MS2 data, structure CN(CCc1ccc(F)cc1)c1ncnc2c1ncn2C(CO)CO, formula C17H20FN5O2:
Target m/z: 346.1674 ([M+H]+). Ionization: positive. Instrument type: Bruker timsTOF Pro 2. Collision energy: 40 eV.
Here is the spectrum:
77.0388 <6> / 103.0549 <49> / 123.0614 <100> / 150.0780 <16> / 163.0863 <5> / 222.0985 <8> / 272.1304 <33> / 346.1668 <21>
